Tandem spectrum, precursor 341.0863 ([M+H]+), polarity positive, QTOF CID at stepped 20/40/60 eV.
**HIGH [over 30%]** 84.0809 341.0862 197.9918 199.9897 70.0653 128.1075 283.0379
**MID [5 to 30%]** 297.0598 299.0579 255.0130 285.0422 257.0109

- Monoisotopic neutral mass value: 340.0786
- Precursor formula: C15H22BrN2O2+
- Which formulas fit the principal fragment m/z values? 197.9918 C8H9BrN+; 84.0809 C5H10N+; 70.0653 C4H8N+
- Which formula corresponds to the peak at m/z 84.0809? C5H10N+
- Neutral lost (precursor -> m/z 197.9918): C7H13NO2
- From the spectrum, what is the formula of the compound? C15H21BrN2O2
- Rings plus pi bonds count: 6
- Functional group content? amide; alcohol; tertiary amine; benzene ring; aryl bromide
- Output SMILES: Cc1cc(Br)ccc1NC(=O)CN(CCCO)C1CC1
- So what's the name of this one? N-(4-bromo-2-methylphenyl)-2-[cyclopropyl(3-hydroxypropyl)amino]acetamide
